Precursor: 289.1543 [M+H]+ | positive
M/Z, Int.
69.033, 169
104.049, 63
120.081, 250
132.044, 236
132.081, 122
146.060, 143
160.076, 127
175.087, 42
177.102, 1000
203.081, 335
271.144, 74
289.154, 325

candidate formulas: C13H24ClF3O (+0.9 ppm), C16H20N2O3 (-1.3 ppm), C9H20N8OS (-3.7 ppm); 13 CHNOPSFCl formulas within 5 ppm
formula: C16H20N2O3
fragments: 203.081 C11H11N2O2+; 177.102 C10H13N2O+; 160.076 C10H10NO+; 146.060 C9H8NO+; 132.081 C9H10N+; 132.044 C8H6NO+; 120.081 C8H10N+; 69.033 C4H5O+
smiles: c1cc(NC(=O)C2CCOC2C)cc2c1CCN(C)C2=O
instrument: Orbitrap ID-X
collision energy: stepped or merged NCE 20/30/60
